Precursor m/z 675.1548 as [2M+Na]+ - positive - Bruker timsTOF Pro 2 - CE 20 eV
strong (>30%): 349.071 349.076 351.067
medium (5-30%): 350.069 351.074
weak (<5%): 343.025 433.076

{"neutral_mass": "326.0822", "formula": "C18H15ClN2O2"}
